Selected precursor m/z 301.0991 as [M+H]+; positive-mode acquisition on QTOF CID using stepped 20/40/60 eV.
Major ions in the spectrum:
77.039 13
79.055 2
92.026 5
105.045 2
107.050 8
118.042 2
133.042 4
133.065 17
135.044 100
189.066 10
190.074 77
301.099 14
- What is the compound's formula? C16H13FN2O3
- Compound: 2-[(2-fluorophenoxy)methyl]-5-(4-methoxyphenyl)-1,3,4-oxadiazole
- Proposed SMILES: COc1ccc(-c2nnc(COc3ccccc3F)o2)cc1
